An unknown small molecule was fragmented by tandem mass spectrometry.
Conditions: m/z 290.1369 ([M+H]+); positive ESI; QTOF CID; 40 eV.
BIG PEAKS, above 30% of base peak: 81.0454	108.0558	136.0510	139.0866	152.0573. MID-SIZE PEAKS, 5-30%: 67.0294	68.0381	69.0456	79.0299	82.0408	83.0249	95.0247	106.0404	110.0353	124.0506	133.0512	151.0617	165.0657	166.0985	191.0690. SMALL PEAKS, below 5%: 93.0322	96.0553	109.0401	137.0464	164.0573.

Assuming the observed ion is [M+H]+, M is 290.1369 - 1.0073 = 289.1296 Da.
22 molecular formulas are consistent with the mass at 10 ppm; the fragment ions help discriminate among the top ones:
C9H16FN7O3 -0.8 ppm, 99%
C10H20N5O3P -2.6 ppm, 98%
C12H15N7O2 +3.1 ppm, 100%
C9H19N7O2S -8.5 ppm, 96%
The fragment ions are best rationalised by C12H15N7O2 (delta +3.1 ppm, RDBE 9).
How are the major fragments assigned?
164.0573 C6H6N5O+, loss of C6H10N2O
152.0573 C5H6N5O+, loss of C7H10N2O
139.0866 C7H11N2O+, loss of C5H5N5O
109.0401 C5H5N2O+, loss of C7H11N5O
83.0249 C3H3N2O+, loss of C9H13N5O
81.0454 C4H5N2+, loss of C8H11N5O2
79.0299 C4H3N2+, loss of C8H13N5O2
67.0294 C3H3N2+, loss of C9H13N5O2
The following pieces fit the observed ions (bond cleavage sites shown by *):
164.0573 *Cn1cnc2c(nnn2C)c1=O
152.0573 *n1cnc2c(nnn2C)c1=O
139.0866 *Cc1noc(C(C)(C)C)n1
83.0249 *Cc1noc(*)n1
Annotation: Cn1nnc2c(=O)n(Cc3noc(C(C)(C)C)n3)cnc21, C12H15N7O2
